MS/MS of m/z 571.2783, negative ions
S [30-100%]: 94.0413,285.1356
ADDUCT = [2M-H]-
FORMULA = C15H18N4O2
PRECURSOR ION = C30H35N8O4-
SMILES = O=C(Nc1ccnnc1)NC(CCCO)c1ccccc1
NAME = 1-(4-hydroxy-1-phenylbutyl)-3-(pyridazin-4-yl)urea
INSTRUMENT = Bruker timsTOF Pro 2
COLLISION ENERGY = stepped 20/40/60 eV
CCS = 235.8
